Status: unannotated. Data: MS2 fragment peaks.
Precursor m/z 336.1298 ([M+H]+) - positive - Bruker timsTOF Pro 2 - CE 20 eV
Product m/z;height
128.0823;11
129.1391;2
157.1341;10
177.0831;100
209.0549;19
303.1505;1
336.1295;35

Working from [M+H]+: M = 336.1298 - 1.0073 = 335.1225 Da.
Elemental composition C15H18FN5OS (+2.7 ppm, RDBE 9), picked from 57 formulas within 10 ppm.
Going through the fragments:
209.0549 C10H10FN2S+, loss of C5H9N3O
177.0831 C10H10FN2+, loss of C5H9N3OS
128.0823 C5H10N3O+, loss of C10H9FN2S
Result: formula C15H18FN5OS, SMILES CCn1c(CSc2nncn2CCOC)nc2c(F)cccc21
